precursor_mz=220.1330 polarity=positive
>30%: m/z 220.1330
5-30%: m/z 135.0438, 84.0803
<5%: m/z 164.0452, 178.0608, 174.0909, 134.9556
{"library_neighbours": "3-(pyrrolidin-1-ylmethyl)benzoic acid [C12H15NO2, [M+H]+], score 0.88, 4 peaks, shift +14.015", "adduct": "[M+H]+", "candidate_formulas": "C13H17NO2 (-0.9 ppm), C8H18ClN5 (+3.0 ppm), C6H17N7S (-4.1 ppm)", "formula": "C13H17NO2", "precursor_ion": "C13H18NO2+", "fragments": "135.0438 C8H7O2+, 84.0803 C5H10N+", "rdbe": "6", "smiles": "O=C(O)c1cccc(CN2CCCCC2)c1", "instrument": "Orbitrap ID-X", "collision_energy": "20% (normalized)"}
